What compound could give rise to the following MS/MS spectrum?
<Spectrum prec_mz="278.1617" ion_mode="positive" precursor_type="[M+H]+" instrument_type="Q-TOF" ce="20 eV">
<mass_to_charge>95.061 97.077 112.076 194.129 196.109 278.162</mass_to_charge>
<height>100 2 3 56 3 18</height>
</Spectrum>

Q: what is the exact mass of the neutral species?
277.1539
Composition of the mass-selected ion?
C13H20N5O2+
Assigned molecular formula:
C13H19N5O2
RDBE:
7
Top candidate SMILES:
Cc1noc(C2C(C)OCCN2Cc2nccn2C)n1
